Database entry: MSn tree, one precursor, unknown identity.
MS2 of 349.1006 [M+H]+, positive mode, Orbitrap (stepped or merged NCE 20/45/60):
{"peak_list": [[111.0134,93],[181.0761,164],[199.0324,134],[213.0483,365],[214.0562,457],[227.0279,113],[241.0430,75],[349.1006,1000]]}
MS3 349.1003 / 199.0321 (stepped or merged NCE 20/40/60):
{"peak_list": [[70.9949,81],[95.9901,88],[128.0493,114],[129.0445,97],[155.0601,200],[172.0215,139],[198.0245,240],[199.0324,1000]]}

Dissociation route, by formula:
C20H17N2O2S+, minus C9H10O2 gives C11H7N2S+
Molecular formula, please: C20H16N2O2S
Q: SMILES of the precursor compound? Cc1ccc(OC(=O)c2cc3c(C)nn(-c4ccccc4)c3s2)cc1
